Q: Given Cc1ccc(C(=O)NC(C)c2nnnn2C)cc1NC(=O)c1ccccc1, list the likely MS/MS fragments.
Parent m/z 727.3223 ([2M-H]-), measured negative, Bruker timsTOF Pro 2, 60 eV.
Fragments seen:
# MZ	height
261.103	12
279.115	100
306.124	6
363.159	27
CCS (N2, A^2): 256.1
